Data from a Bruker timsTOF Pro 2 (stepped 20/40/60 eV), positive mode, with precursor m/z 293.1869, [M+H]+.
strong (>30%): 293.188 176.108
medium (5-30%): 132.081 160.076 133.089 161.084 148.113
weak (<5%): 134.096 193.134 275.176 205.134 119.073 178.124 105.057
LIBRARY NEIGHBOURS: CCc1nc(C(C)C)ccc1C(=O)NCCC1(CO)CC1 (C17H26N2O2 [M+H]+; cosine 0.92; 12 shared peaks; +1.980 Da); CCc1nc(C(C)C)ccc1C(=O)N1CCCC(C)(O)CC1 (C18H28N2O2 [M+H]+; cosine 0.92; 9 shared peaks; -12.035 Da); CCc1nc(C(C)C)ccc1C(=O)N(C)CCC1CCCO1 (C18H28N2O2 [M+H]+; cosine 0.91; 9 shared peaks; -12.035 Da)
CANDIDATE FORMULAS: C16H24N2O3 (+3.2 ppm), C14H26F2N2S (+3.9 ppm), C14H21FN6 (-5.3 ppm), C16H24F4 (-6.1 ppm); 14 CHNOPSFCl formulas within 10 ppm
FORMULA: C16H24N2O3
FRAGMENTS: 176.108 C11H14NO+, 161.084 C10H11NO+, 160.076 C10H10NO+, 148.113 C10H14N+, 134.096 C9H12N+, 133.089 C9H11N+, 132.081 C9H10N+
GROUPS: amide, alcohol, pyridine
SMILES: CC(C)c1ccc(C(=O)NCC2(O)CCOC2)c(CC)n1
